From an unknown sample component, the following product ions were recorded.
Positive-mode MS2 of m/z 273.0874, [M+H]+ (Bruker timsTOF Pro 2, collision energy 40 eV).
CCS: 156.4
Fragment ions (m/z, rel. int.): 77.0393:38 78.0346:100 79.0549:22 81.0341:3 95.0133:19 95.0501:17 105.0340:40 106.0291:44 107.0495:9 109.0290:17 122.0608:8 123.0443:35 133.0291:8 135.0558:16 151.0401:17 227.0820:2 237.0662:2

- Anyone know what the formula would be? C14H12N2O4
- Which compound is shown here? 5-(pyridine-2-carbonyl)-4H,5H,6H,7H-furo[3,2-c]pyridine-4-carboxylic acid
- Which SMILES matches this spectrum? O=C(O)C1c2ccoc2CCN1C(=O)c1ccccn1
